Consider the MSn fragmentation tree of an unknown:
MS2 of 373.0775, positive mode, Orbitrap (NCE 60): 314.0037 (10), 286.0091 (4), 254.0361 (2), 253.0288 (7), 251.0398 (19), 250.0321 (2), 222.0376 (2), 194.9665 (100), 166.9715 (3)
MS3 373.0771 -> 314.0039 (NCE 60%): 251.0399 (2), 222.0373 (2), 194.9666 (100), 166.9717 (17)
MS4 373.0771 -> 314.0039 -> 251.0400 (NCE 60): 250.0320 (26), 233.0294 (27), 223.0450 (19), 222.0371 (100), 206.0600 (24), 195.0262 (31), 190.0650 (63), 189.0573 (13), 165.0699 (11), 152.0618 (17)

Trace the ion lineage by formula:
C19H18ClN2O2S+ -(C3H9N)-> C16H9ClNO2S+ -(CClO)-> C15H9NOS+
1. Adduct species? [M+H]+
2. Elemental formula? C19H17ClN2O2S
3. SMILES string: CC(C)NC(=O)c1cccc(NC(=O)c2sc3ccccc3c2Cl)c1
4. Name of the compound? 3-chloro-N-{3-[(isopropylamino)carbonyl]phenyl}-1-benzothiophene-2-carboxamide
